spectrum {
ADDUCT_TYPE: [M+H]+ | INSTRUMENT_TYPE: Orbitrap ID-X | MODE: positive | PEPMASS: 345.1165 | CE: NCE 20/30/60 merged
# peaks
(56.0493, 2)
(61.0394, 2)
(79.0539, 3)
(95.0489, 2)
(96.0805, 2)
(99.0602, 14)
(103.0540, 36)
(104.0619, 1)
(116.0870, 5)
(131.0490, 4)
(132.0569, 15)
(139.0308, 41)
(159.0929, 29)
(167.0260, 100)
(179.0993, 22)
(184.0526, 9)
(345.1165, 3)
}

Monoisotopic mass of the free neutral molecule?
344.1103
Elemental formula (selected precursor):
C16H20ClF2N2O2+
Main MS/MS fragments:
179.0993 C7H13F2N2O+; 167.0260 C9H8ClO+; 159.0929 C7H12FN2O+; 139.0308 C8H8Cl+; 103.0540 C8H7+
Give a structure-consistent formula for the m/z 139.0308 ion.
C8H8Cl+
Product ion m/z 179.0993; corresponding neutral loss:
C9H7ClO
Write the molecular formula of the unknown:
C16H19ClF2N2O2
Rings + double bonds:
7
Substructures:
urea; benzene ring; aryl chloride
Can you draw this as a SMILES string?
O=C(NC1CCC(F)(F)CC1)NC1CCOc2c(Cl)cccc21
